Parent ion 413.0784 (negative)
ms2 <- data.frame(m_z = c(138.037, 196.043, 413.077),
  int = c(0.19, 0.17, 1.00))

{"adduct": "[M-H]-", "formula": "C18H17F3N2O4S", "smiles": "O=C(NCc1ccc(OC(F)(F)F)cc1)C1COCC(=O)N1Cc1cccs1", "instrument": "Orbitrap ID-X", "collision_energy": "NCE 20"}
